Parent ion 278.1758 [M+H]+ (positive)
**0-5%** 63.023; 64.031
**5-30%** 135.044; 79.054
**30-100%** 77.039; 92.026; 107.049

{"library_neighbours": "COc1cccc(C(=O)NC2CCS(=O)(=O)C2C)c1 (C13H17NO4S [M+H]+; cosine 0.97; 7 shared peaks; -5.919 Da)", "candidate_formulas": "C16H23NO3 (+2.6 ppm), C11H24ClN5O (+5.7 ppm), C14H20FN5 (-6.3 ppm), C9H20FN7O2 (+8.2 ppm); 9 CHNOPSFCl formulas within 10 ppm", "formula": "C16H23NO3", "diagnostic_ions": "135.044 = methylenedioxybenzyl or methoxybenzoyl; 77.039 = phenyl", "name": "4-(3-methoxybenzoyl)-2-(propan-2-yl)-1,4-oxazepane", "smiles": "COc1cccc(C(=O)N2CCCOC(C(C)C)C2)c1", "instrument": "Bruker timsTOF Pro 2", "collision_energy": "60 eV", "ccs": "164.3"}
